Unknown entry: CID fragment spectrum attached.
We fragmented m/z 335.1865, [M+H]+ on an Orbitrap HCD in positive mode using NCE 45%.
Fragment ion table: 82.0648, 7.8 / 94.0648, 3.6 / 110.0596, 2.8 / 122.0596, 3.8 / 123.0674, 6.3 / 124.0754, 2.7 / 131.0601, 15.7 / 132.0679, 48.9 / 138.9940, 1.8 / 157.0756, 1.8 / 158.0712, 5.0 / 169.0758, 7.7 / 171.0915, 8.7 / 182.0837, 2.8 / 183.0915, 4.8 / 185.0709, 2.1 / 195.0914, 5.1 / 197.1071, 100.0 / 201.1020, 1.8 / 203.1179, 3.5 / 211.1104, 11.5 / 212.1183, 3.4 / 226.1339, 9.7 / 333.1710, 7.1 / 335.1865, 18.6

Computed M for [M+H]+: 335.1865 - 1.0073 = 334.1792
Note: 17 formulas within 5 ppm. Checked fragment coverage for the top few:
C20H22N4O -0.4 ppm, 99%
C10H20F2N10O +0.8 ppm, 92%
C12H24ClFN8 -1.3 ppm, 70%
C17H23FN4O2 -3.8 ppm, 98%
C13H19FN10 +4.2 ppm, 88%
Fragment-based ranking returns C20H22N4O; error = -0.4 ppm, RDBE = 12.
Taking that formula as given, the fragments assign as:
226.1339 C14H16N3+, loss of C6H7NO
211.1104 C13H13N3+, loss of C7H10NO
197.1071 C13H13N2+, loss of C7H10N2O
171.0915 C11H11N2+, loss of C9H12N2O
132.0679 C8H8N2+, loss of C12H15N2O
131.0601 C8H7N2+, loss of C12H16N2O
82.0648 C5H8N+, loss of C15H15N3O
Putative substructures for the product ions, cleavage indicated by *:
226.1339 *CN1CCC(c2ccc3cccnc3n2)CC1
211.1104 *N1CCC(c2ccc3cccnc3n2)CC1
197.1071 *CCC(CC*)c1ccc2cccnc2n1
131.0601 *c1ccc2cccnc2n1
Here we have 1-methyl-4-{[4-(1,8-naphthyridin-2-yl)piperidin-1-yl]methyl}-1,2-dihydropyridin-2-one, C20H22N4O, whose SMILES is Cn1ccc(CN2CCC(c3ccc4cccnc4n3)CC2)cc1=O.
